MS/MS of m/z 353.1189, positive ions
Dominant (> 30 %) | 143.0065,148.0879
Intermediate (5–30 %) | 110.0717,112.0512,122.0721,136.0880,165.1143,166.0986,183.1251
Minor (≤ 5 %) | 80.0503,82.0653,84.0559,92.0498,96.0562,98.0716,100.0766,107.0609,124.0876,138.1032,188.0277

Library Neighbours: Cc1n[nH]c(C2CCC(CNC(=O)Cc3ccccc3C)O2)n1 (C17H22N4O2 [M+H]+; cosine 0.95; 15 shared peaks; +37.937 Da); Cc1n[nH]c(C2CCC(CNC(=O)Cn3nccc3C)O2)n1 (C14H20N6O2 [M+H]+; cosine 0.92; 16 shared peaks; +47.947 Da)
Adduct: [M+H]+
Candidate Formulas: C16H18ClFN4O2 (+4.0 ppm), C24H16O3 (+4.8 ppm), C11H21FN6O2S2 (-10.0 ppm); 101 CHNOPSFCl formulas within 10 ppm
Formula: C16H18ClFN4O2
Fragments: 143.0065 C7H5ClF+; 110.0717 C5H8N3+; 107.0609 C6H7N2+
Smiles: Cc1n[nH]c(C2CCC(CNC(=O)Cc3ccc(F)cc3Cl)O2)n1
Instrument: Bruker timsTOF Pro 2
Collision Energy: 40 eV
Ccs: 179.4
